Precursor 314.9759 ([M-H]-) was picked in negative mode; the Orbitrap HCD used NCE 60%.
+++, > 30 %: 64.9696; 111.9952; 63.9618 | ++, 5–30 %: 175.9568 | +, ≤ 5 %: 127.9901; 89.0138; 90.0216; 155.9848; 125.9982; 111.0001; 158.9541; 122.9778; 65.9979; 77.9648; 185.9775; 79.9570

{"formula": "C12H10Cl2N2O2S", "smiles": "O=S(=O)(NCc1ccc(Cl)cc1)c1ccc(Cl)nc1", "name": "6-chloro-N-(4-chlorobenzyl)-3-pyridinesulfonamide"}
